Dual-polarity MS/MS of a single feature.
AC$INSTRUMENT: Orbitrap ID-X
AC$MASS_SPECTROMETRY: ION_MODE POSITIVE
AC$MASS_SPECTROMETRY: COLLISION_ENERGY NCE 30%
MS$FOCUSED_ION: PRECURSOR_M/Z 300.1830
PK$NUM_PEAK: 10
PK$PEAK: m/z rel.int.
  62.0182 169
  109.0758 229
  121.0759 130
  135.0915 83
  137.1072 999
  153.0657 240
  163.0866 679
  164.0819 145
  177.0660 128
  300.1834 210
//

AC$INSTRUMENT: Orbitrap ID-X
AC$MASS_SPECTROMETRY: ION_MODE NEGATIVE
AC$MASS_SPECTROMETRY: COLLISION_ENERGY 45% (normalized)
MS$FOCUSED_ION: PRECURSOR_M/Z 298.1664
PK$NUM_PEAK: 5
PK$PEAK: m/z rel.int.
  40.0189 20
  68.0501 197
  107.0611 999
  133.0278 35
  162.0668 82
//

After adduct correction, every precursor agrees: 299.1757 from 300.1830 as [M+H]+, 299.1737 from 298.1664 as [M-H]-.
formula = C16H21N5O
fragments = from the [M+H]+ precursor, 164.0819 C8H10N3O+; 163.0866 C9H11N2O+; 137.1072 C8H13N2+; 121.0759 C7H9N2+; 109.0758 C6H9N2+
smiles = C1CC1c1cc(C(=O)Nc2nccnc2CCC)n(CC)n1
